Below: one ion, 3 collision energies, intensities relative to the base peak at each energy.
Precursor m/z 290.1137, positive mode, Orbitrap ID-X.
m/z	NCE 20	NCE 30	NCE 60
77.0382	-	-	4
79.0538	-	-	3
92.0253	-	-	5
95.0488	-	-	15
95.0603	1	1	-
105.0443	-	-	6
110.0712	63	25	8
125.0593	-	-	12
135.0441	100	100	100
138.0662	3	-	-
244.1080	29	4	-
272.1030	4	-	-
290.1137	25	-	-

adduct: [M+H]+
fragments: 244.1080 C13H14N3O2+, 135.0441 C8H7O2+, 110.0712 C5H8N3+, 95.0488 C6H7O+
formula: C14H15N3O4
smiles: COc1ccc(C(=O)NC(Cc2cnc[nH]2)C(=O)O)cc1
